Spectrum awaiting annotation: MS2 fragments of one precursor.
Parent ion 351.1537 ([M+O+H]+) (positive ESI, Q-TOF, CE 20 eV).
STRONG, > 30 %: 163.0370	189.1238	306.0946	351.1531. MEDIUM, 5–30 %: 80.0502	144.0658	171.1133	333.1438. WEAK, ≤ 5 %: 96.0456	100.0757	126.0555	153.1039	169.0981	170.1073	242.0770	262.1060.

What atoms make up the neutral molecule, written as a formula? C15H21F3N2O3
Give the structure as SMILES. Cc1occ(C(F)(F)F)c1CN1CC(O)C(CC(=O)N(C)C)C1
